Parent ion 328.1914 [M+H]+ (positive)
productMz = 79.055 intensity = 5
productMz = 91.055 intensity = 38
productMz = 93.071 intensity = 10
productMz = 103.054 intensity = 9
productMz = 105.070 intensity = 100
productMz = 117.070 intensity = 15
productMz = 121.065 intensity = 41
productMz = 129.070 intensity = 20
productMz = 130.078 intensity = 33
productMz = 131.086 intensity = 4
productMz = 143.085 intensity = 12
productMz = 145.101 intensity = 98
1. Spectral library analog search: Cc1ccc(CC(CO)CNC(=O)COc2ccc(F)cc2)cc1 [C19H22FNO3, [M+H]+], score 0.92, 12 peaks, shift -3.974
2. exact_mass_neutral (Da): 327.1834
3. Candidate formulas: C13H25N7OS (0.0 ppm), C17H26FNO4 (-1.4 ppm), C11H27FN5O3P (+1.7 ppm), C20H25NO3 (+2.1 ppm), C15H23F2N5O (-9.0 ppm); 27 CHNOPSFCl formulas within 10 ppm
4. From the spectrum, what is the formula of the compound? C20H25NO3
5. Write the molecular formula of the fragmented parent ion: C20H26NO3+
6. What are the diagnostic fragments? 91.055 = benzyl/tropylium
7. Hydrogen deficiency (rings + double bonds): 9
8. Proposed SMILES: O(CC(=O)NCC(CO)Cc1ccc(C)cc1)c1cccc(C)c1
9. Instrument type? Bruker timsTOF Pro 2
10. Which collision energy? 40 eV
11. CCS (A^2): 178.6
